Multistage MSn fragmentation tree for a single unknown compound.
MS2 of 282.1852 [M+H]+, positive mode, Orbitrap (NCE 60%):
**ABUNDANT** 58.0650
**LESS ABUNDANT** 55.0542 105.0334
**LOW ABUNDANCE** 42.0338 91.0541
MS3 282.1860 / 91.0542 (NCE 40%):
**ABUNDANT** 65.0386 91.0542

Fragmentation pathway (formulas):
C19H24NO+, minus C12H17NO gives C7H7+
{"formula": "C19H23NO", "class": "Diphenylmethanes", "name": "Blarcamesine", "smiles": "CN(C)CC1CCOC1(c1ccccc1)c1ccccc1"}
